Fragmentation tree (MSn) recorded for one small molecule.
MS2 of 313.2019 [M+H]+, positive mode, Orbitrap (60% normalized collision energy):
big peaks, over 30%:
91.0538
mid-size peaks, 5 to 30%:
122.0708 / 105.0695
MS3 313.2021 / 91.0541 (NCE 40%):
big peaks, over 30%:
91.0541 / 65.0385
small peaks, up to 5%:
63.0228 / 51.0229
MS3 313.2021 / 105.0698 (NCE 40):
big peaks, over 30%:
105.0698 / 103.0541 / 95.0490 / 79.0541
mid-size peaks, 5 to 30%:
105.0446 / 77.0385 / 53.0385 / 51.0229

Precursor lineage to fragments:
C18H25N4O+, minus C11H18N4O gives C7H7+
C18H25N4O+, minus C10H16N4O gives C8H9+
{"formula": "C18H24N4O", "smiles": "CC(C)CC(NC(=O)C1CCn2ncnc2C1)c1ccccc1"}
